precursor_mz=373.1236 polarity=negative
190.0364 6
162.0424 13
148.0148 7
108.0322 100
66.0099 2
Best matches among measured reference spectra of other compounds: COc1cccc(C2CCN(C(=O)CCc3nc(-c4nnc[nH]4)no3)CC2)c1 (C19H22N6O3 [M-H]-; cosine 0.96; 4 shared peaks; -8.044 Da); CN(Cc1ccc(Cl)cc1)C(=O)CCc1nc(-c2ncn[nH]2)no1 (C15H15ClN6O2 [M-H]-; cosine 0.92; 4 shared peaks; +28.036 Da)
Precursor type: [M-H]-
Possible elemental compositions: C17H16F2N6O2 (+1.6 ppm), C14H20ClF5N4 (+3.2 ppm), C16H20F2N2O6 (+5.2 ppm), C9H24Cl2N10S (+6.8 ppm), C8H19F5N6O5 (-7.6 ppm); 115 CHNOPSFCl formulas within 10 ppm
What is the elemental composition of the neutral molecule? C17H16F2N6O2
Report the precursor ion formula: C17H15F2N6O2-
Give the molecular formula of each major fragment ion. 190.0364 C7H4N5O2-, 162.0424 C6H4N5O-
Can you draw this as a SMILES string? O=C(CCc1nc(-c2nnc[nH]2)no1)N1CCC(c2c(F)cccc2F)C1
Instrument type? Bruker timsTOF Pro 2
Energy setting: 40 eV
CCS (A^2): 182.1
